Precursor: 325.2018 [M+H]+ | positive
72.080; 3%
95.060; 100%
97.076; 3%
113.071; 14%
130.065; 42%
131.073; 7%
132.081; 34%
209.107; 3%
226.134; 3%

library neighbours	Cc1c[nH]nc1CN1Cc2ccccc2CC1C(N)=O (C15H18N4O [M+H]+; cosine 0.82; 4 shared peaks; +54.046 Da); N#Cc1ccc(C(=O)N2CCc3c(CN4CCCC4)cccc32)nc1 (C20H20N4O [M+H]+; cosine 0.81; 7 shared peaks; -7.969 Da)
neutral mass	324.1950
formula	C19H24N4O
smiles	Cc1cc(CN2Cc3ccccc3CC2C(=O)N2CCCC2)n[nH]1
instrument	Orbitrap ID-X
collision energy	NCE 60%
